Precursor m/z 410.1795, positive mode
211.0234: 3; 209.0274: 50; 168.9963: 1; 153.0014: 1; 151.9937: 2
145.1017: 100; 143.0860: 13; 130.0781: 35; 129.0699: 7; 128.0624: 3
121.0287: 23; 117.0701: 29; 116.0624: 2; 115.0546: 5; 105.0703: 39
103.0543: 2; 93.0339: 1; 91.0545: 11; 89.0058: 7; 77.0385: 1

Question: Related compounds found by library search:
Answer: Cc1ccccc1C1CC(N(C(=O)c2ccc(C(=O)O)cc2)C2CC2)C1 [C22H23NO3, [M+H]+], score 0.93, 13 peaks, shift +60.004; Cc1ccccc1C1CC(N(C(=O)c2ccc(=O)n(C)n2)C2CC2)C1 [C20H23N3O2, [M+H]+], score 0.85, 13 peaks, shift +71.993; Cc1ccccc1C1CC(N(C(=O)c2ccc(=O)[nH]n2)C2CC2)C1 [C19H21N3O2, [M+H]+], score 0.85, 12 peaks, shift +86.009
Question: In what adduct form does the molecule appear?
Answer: [M+H]+
Question: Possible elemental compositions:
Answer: C24H27NO3S (+2.6 ppm), C16H28F5NO3S (+3.0 ppm), C14H31ClF2N3O4P (+3.3 ppm), C22H26F3NOS (+8.6 ppm); 109 CHNOPSFCl formulas within 10 ppm
Question: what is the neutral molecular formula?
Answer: C24H27NO3S
Question: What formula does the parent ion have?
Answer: C24H28NO3S+
Question: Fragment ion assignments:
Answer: 209.0274 C10H9O3S+; 145.1017 C11H13+; 105.0703 C8H9+
Question: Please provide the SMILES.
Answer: Cc1ccccc1C1CC(N(C(=O)c2ccc(S(=O)(=O)C3CC3)cc2)C2CC2)C1
Question: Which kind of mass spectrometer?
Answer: Bruker timsTOF Pro 2
Question: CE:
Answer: 40 eV
Question: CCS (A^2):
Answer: 210.8
